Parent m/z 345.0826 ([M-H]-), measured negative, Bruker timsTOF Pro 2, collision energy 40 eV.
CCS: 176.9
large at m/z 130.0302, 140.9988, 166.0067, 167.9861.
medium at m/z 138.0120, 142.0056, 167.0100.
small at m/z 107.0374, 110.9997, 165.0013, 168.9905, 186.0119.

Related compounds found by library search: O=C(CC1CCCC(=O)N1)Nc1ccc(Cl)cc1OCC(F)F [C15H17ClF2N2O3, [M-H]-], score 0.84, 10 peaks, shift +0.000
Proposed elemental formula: C15H17ClF2N2O3
What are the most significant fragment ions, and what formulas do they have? 167.9861 C7H3ClNO2-, 166.0067 C8H5ClNO-, 130.0302 C8H4NO-
From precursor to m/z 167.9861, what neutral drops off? C8H13F2NO
Best-matching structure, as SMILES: O=C(CC1CCCC(=O)N1)Nc1cccc(Cl)c1OCC(F)F
